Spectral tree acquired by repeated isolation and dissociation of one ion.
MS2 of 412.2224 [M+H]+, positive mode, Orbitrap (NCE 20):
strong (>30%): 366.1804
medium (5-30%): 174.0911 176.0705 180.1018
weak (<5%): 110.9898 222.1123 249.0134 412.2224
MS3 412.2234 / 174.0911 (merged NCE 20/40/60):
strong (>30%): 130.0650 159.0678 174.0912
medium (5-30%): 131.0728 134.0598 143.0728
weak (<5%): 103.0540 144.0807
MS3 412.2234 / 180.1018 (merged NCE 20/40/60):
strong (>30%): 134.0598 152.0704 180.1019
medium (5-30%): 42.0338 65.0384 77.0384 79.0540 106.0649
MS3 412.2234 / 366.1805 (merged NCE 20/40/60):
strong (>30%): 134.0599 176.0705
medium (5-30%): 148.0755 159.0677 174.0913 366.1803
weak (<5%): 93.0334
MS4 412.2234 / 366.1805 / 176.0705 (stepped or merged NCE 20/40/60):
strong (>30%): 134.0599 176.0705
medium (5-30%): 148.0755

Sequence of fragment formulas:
C23H30N3O4+, minus C12H18N2O3 gives C11H12NO+
C23H30N3O4+, minus C13H16N2O2 gives C10H14NO2+
C23H30N3O4+, minus C2H6O gives C21H24N3O3+, minus C11H14N2O gives C10H10NO2+
1. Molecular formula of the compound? C23H29N3O4
2. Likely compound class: Organoheterocyclic compounds > Indoles and derivatives
3. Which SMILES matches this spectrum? CCOC(=O)c1c(C)[nH]c(CCC(=O)NCCc2c[nH]c3ccc(OC)cc23)c1C
4. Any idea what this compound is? ETHYL 5-(2-{[2-(5-METHOXY-1H-INDOL-3-YL)ETHYL]CARBAMOYL}ETHYL)-2,4-DIMETHYL-1H-PYRROLE-3-CARBOXYLATE
